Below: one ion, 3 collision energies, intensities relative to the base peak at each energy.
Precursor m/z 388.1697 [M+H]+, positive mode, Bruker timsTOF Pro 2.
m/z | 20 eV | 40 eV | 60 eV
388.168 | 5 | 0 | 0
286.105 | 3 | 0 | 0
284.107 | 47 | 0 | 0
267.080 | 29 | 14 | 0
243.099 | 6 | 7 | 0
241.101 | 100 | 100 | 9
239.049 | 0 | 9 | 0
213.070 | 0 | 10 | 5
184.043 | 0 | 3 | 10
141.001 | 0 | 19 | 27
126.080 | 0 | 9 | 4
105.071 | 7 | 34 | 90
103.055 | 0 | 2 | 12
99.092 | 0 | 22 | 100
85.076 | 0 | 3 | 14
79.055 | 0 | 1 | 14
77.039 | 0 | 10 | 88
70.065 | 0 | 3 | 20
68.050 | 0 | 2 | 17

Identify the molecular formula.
C20H25N3O3S
Structure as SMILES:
CC(NC(=O)N1CCCN(S(=O)(=O)c2ccccc2)CC1)c1ccccc1
